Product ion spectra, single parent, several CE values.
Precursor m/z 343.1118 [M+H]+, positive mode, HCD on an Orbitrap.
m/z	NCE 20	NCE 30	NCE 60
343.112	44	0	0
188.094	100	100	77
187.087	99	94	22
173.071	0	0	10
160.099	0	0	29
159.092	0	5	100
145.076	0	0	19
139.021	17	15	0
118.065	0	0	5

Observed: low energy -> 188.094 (C11H12N2O+) base peak; high energy -> 159.092 (C10H11N2+) base peak.
Q: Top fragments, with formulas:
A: 188.094 C11H12N2O+; 187.087 C11H11N2O+; 173.071 C10H9N2O+; 160.099 C10H12N2+; 159.092 C10H11N2+; 145.076 C9H9N2+; 139.021 C7H7OS+
Q: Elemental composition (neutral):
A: C18H18N2O3S
Q: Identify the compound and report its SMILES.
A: C(c1nc2cc(C)c(C)cc2[nH]c1=O)S(=O)(=O)c1ccc(C)cc1
